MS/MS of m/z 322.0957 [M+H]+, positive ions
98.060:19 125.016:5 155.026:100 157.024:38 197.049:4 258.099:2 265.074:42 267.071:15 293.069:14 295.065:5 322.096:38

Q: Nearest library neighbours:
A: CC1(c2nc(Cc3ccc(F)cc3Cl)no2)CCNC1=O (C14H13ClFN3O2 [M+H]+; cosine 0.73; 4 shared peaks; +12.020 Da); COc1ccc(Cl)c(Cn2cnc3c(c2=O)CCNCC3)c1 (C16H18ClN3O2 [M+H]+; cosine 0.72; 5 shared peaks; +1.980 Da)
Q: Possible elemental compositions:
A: C9H19F3N3O2PS (-1.1 ppm), C15H16ClN3O3 (+1.3 ppm), C11H17FN3O5P (-1.8 ppm), C9H17ClN7O2P (+4.5 ppm); 66 CHNOPSFCl formulas within 10 ppm
Q: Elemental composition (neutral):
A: C15H16ClN3O3
Q: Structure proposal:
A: COc1ccc(Cl)cc1Cc1noc(C2(C)CNC(=O)C2)n1
Q: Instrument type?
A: Bruker timsTOF Pro 2
Q: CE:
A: 20 eV
Q: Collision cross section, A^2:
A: 170.6
